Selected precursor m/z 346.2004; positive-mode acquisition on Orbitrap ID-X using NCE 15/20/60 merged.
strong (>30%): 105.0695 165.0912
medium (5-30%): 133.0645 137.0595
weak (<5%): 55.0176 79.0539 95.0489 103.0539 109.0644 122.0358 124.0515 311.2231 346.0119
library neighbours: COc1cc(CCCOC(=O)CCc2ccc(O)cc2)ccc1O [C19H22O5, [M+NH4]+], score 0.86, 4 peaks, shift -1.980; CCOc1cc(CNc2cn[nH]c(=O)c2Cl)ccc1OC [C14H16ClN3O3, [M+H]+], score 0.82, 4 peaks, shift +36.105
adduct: [M+NH4]+
neutral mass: 328.1675
formula: C20H24O4
fragments: 165.0912 C10H13O2+; 137.0595 C8H9O2+; 133.0645 C9H9O+; 105.0695 C8H9+; 79.0539 C6H7+
class: Benzenoids > Phenols > Methoxyphenols
smiles: C=CCc1ccc(OC(C)Cc2ccc(O)c(OC)c2)c(OC)c1
name: 2-methoxy-4-{2-[2-methoxy-4-(prop-2-en-1-yl)phenoxy]propyl}phenol
